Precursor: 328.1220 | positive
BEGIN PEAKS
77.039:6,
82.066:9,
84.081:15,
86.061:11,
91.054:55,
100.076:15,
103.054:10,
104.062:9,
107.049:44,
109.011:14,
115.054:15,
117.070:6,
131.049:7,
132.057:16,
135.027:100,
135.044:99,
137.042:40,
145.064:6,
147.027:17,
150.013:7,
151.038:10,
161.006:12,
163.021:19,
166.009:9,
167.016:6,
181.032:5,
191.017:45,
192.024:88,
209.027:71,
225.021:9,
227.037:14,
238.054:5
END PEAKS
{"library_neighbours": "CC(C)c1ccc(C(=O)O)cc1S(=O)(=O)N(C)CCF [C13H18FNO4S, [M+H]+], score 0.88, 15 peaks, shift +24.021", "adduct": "[M+H]+", "candidate_formulas": "C11H17F4N5S (+2.0 ppm), C15H21NO5S (+2.1 ppm), C21H14FN3 (-7.5 ppm), C12H23Cl2N3O3 (+9.4 ppm); 49 CHNOPSFCl formulas within 10 ppm", "formula": "C15H21NO5S", "smiles": "CC(C)c1ccc(C(=O)O)cc1S(=O)(=O)N1CCC(O)C1C", "instrument": "Bruker timsTOF Pro 2", "collision_energy": "40 eV", "ccs": "172.0"}
